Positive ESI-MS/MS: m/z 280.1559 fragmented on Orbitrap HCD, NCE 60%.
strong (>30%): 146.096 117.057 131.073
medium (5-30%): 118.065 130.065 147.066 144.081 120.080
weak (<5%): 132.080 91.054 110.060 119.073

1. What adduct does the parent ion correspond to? [M+H]+
2. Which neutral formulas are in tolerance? C16H17N5 (+0.8 ppm), C8H18F5N5 (+1.4 ppm), C13H26FNS2 (-1.6 ppm), C8H21N7O2S (+3.2 ppm), C13H18FN5O (-3.3 ppm); 6 CHNOPSFCl formulas within 5 ppm
3. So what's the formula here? C16H17N5
4. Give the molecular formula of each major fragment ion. 146.096 C10H12N+; 131.073 C9H9N+; 130.065 C9H8N+; 118.065 C8H8N+; 117.057 C8H7N+
5. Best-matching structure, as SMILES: c1ccc(C2CCN(c3ncnc4[nH]ccc34)CC2)nc1
